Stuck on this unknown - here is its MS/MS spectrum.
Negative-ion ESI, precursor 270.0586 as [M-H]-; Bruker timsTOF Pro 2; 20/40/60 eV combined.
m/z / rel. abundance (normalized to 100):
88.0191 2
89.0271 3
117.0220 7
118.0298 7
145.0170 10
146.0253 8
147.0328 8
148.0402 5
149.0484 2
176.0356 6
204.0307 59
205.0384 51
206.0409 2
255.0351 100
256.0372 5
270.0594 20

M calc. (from [M-H]-): 270.0586 + 1.0073 = 271.0659 Da
Taking C12H11F2NO4 from the 30 candidates at 10 ppm (+1.0 ppm error, RDBE 7).
The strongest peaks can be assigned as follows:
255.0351 C11H7F2NO4-, loss of a methyl radical (CH3)
205.0384 C10H7NO4-, loss of C2H3F2
204.0307 C10H6NO4-, loss of C2H4F2
176.0356 C9H6NO3-, loss of C3H4F2O
Thus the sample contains methyl 4-(difluoromethoxy)-5-methoxy-1H-indole-2-carboxylate (C12H11F2NO4), drawn as COC(=O)c1cc2c(OC(F)F)c(OC)ccc2[nH]1.
